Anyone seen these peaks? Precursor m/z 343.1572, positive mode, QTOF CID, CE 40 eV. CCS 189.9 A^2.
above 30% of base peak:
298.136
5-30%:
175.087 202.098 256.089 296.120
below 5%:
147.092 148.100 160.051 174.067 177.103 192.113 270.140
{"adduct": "[M+H]+", "formula": "C18H19FN4O2", "smiles": "NC(=O)C(NC(=O)c1ccc(N2CCCC2)nc1)c1ccc(F)cc1"}
